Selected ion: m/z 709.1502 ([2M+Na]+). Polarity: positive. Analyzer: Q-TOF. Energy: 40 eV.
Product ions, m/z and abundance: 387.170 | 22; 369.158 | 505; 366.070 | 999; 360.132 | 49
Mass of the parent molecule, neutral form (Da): 343.0802. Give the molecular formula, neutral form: C14H15F2N3O3S. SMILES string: c1(CC2CCCC2)nnc(NS(=O)(=O)c2c(F)cccc2F)o1.
